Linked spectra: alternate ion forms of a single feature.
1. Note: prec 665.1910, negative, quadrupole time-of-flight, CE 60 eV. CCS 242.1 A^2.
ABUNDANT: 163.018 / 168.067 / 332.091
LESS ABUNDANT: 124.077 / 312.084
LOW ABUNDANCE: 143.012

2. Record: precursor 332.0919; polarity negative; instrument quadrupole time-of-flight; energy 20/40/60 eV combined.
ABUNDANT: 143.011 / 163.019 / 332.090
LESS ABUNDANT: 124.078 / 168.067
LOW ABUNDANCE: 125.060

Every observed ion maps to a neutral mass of 333.0991 from 665.1910 as [2M-H]-; 333.0992 from 332.0919 as [M-H]-.
Which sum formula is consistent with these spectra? C15H15F4NO3. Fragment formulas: from the [2M-H]- precursor, 168.067 C8H10NO3-, 163.018 C7H3F4-, 124.077 C7H10NO-. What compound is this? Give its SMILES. O=C(NC1CCC(C(=O)O)CC1)c1cccc(C(F)(F)F)c1F. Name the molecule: 4-[2-fluoro-3-(trifluoromethyl)benzamido]cyclohexane-1-carboxylic acid.
